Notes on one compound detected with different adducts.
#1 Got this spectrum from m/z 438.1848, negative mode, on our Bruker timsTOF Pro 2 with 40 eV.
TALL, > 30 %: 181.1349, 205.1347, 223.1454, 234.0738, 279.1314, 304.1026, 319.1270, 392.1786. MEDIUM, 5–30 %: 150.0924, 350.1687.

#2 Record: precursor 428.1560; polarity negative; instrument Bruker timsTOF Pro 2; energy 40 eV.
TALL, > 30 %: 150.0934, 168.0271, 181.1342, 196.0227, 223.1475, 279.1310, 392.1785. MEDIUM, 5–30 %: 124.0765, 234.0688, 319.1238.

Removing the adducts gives 393.1866 from 438.1848 as [M+HCOO]-; 393.1866 from 428.1560 as [M+Cl]-.
formula: C20H25F2N3O3
fragments: from the [M+HCOO]- precursor, 392.1786 C20H24F2N3O3-; 279.1314 C15H17F2N2O-; 223.1454 C12H19N2O2-; 205.1347 C12H17N2O-; 181.1349 C10H17N2O-
smiles: CC(=O)NCC12CC(C(=O)NCc3cc(F)cc(F)c3)(C1)C1(CCNCC1)O2
